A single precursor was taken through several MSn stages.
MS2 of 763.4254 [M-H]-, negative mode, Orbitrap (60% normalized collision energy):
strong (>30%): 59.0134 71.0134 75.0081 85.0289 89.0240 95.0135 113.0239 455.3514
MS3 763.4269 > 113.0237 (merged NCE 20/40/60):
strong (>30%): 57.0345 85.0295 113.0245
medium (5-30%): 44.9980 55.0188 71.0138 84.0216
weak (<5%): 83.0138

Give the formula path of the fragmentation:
C41H63O13- -(C36H58O10)-> C5H5O3-
Formula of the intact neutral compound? C41H64O13
Assigned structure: CC1(C)CCC2(C(=O)O)CCC3(C)C(=CCC4C5(C)CCC(OC6OC(C(=O)O)C(O)C(OC7OCC(O)C(O)C7O)C6O)C(C)(C)C5CCC43C)C2C1
Proposed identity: Momordin Ic
It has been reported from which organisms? Momordica cochinchinensis, Anredera baselloides, Anredera cordifolia
